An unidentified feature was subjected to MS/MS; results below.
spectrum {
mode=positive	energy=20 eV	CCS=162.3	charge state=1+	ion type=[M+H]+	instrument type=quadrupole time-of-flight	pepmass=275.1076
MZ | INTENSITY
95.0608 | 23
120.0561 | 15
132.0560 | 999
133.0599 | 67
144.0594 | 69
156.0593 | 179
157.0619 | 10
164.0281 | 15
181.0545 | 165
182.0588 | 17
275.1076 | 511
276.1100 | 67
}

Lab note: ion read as [M+H]+, so M = 275.1076 - 1.0073 = 274.1003 Da.
Q: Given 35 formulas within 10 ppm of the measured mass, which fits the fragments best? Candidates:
C6H13F3N6O3 +0.7 ppm, 88%
C12H14N6S +0.9 ppm, 91%
C9H15FN6OS -3.2 ppm, 90%
The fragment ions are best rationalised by C12H14N6S (delta +0.9 ppm, RDBE 9).
Peak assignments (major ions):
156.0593 C6H10N3S+, loss of C6H5N3
144.0594 C5H10N3S+, loss of C7H5N3
132.0560 C7H6N3+, loss of C5H9N3S
Substructures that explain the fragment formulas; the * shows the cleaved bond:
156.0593 *CN(C)c1nc(CC)ns1
144.0594 *N(C)c1nc(CC)ns1
132.0560 *Cc1nnc2ccccn12
The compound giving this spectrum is 3-ethyl-N-methyl-N-({[1,2,4]triazolo[4,3-a]pyridin-3-yl}methyl)-1,2,4-thiadiazol-5-amine, C12H14N6S, SMILES c1(CN(C)c2nc(CC)ns2)nnc2ccccn12.
